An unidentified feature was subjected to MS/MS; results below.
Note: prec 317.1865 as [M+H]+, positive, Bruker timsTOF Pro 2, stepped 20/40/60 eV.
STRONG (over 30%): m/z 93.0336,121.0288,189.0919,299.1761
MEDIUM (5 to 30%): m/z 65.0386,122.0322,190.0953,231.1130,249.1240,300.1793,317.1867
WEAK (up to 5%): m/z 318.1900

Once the [M+H]+ adduct is accounted for, M = 317.1865 - 1.0073 = 316.1792 Da.
The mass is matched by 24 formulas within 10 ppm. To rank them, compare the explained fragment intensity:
C18H24N2O3 +1.7 ppm, 89%
C13H25ClN6O +4.4 ppm, 89%
C11H21FN8O2 +6.6 ppm, 89%
C12H25N6O2P +4.9 ppm, 72%
Parsimony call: C18H24N2O3 (+1.7 ppm, RDBE 8) beats C13H25ClN6O, which covers the fragments equally but needs more heteroatom kinds.
Taking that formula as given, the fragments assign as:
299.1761 C18H23N2O2+, loss of water (H2O)
249.1240 C13H17N2O3+, loss of C5H8
231.1130 C13H15N2O2+, loss of C5H10O
189.0919 C12H13O2+, loss of C6H12N2O
121.0288 C7H5O2+, loss of C11H20N2O
93.0336 C6H5O+, loss of C12H20N2O2
65.0386 C5H5+, loss of C13H20N2O3
Fragment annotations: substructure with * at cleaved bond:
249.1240 *Oc1cccc(C(=O)NCC2CCCC(=O)N2)c1
231.1130 *c1cccc(C(=O)NCC2CCCC(=O)N2)c1
189.0919 *C(=O)c1cccc(OC2CCCC2)c1
121.0288 *Oc1cccc(C(*)=O)c1
So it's O=C1CCCC(CNC(=O)c2cccc(OC3CCCC3)c2)N1, which fits C18H24N2O3.
